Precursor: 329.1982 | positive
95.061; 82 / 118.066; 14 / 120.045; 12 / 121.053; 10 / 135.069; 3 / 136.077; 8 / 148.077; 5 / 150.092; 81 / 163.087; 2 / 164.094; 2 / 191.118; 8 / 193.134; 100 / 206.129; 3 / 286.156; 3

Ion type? [M+H]+. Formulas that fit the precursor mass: C12H30Cl2N6 (+0.1 ppm), C15H25FN4O3 (-0.4 ppm), C18H24N4O2 (+3.0 ppm), C15H28ClF3N2 (+4.9 ppm), C10H28N6O4S (+5.0 ppm); 28 CHNOPSFCl formulas within 10 ppm. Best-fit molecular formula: C18H24N4O2. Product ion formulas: 193.134 C11H17N2O+, 191.118 C11H15N2O+, 150.092 C9H12NO+, 148.077 C9H10NO+, 136.077 C8H10NO+, 120.045 C7H6NO+, 118.066 C8H8N+, 95.061 C5H7N2+. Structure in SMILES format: COc1ccccc1N1CCN(C(=O)CCc2cnn(C)c2)CC1. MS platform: Bruker timsTOF Pro 2. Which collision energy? 40 eV. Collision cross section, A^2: 174.2.
